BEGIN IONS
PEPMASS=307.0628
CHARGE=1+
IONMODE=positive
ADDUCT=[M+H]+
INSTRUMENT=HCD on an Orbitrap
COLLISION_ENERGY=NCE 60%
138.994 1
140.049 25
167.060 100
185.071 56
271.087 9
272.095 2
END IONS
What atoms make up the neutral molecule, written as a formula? C18H11ClN2O. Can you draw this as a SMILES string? O=C(c1ccccc1Cl)c1nccc2c1[nH]c1ccccc12.
